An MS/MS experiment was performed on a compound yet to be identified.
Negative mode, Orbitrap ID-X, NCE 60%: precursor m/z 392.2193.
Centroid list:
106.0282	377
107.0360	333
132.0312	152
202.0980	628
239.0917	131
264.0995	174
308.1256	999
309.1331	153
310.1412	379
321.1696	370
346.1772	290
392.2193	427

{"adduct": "[M-H]-", "precursor_ion": "C21H26N7O-", "formula": "C21H27N7O", "class": "Organoheterocyclic compounds > Oxazinanes > Morpholines", "smiles": "c1nc2nc(Nc3ccc(N4CCOCC4)cc3)nc(NC3CCCCC3)c2[nH]1", "name": "Reversine"}
